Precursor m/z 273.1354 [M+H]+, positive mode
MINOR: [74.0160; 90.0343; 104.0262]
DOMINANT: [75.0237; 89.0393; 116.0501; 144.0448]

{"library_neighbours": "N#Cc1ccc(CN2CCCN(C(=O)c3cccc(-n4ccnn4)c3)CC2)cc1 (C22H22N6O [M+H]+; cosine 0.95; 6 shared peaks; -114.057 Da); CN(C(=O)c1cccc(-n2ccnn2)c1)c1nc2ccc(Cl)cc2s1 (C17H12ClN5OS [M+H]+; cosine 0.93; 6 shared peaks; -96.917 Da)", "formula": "C14H16N4O2", "precursor_ion": "C14H17N4O2+", "fragments": "144.0448 C9H6NO+, 116.0501 C8H6N+, 89.0393 C7H5+, 75.0237 C6H3+", "rdbe": "9", "smiles": "COC1CCN(C(=O)c2cccc(-n3ccnn3)c2)C1", "instrument": "Bruker timsTOF Pro 2", "collision_energy": "40 eV", "ccs": "166.7"}
